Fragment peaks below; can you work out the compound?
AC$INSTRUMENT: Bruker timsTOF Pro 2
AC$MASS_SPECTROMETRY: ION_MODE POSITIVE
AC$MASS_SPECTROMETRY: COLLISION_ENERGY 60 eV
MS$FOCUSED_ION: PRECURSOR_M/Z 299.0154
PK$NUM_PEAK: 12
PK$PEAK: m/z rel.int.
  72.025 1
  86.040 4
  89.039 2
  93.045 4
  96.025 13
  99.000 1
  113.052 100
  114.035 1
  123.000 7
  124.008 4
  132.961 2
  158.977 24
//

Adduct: [M+H]+
Neutral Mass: 298.0076
Formula: C13H9Cl2FN2O
Name: 2-(3,4-dichlorophenyl)-N-(3-fluoropyridin-4-yl)acetamide
Smiles: O=C(Cc1ccc(Cl)c(Cl)c1)Nc1ccncc1F
